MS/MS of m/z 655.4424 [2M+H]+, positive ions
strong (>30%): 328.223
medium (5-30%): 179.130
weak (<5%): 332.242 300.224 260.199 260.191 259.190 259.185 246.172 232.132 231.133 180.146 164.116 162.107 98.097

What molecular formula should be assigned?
C17H25N7
Ion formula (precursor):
C34H51N14+
Proposed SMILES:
c1cn(CC2CCCCN2Cc2nnc(C3CC3)n2C2CC2)nn1
Which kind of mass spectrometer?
Bruker timsTOF Pro 2
Which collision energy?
40 eV
Collision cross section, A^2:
246.6
